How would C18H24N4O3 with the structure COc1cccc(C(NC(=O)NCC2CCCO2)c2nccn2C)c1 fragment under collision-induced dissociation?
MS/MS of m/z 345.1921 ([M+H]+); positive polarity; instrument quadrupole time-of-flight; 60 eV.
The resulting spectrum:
132.0691 (23) C8H8N2+
143.0609 (27) C9H7N2+
157.0769 (512) C10H9N2+
158.0844 (508) C10H10N2+
170.0846 (24) C11H10N2+
171.0562 (20) C10H7N2O+
185.0720 (106) C11H9N2O+
186.0794 (1000) C11H10N2O+
201.1033 (169) C12H13N2O+
